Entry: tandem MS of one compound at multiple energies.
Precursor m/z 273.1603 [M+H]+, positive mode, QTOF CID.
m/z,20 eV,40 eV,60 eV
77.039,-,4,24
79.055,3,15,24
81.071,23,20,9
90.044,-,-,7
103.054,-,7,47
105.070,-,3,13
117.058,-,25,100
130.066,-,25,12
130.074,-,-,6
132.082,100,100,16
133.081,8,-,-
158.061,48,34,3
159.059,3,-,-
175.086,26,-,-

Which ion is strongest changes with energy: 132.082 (C9H10N+) at the low end, 117.058 (C8H7N+) at the high end.
Fragments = 158.061 C10H8NO+; 132.082 C9H10N+; 130.066 C9H8N+; 117.058 C8H7N+; 81.071 C6H9+; 79.055 C6H7+; 77.039 C6H5+
Formula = C16H20N2O2
Smiles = Cc1ccc2[nH]c(C(=O)NC3CCC(O)CC3)cc2c1
